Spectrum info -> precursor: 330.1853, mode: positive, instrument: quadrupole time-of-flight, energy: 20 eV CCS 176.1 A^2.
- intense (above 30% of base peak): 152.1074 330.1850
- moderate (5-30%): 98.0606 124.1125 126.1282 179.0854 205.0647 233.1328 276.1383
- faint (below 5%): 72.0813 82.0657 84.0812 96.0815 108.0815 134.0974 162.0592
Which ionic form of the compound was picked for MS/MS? [M+H]+. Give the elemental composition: C15H27N3O3S. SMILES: CS(=O)(=O)N1CCC(CNC(=O)N(CC2CC2)CC2CC2)C1.
